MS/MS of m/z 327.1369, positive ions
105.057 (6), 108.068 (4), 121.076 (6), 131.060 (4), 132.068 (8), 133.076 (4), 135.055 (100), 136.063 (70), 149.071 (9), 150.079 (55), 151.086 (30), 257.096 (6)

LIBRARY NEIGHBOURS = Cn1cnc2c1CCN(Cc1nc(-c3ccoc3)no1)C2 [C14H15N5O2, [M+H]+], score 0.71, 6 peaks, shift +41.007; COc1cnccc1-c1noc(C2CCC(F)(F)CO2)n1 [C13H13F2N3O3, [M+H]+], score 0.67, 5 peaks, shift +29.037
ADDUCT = [M+H]+
FORMULA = C15H22N2O4S
PRECURSOR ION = C15H23N2O4S+
FRAGMENTS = 257.096 C11H17N2O3S+, 151.086 C8H11N2O+, 150.079 C8H10N2O+, 149.071 C8H9N2O+, 136.063 C7H8N2O+, 135.055 C7H7N2O+, 132.068 C8H8N2+, 105.057 C7H7N+
RDBE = 6
SMILES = CC(C)S(=O)(=O)Nc1ccc2c(c1)OCC(C)(C)C(=O)N2C
INSTRUMENT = Orbitrap ID-X
COLLISION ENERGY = NCE 60
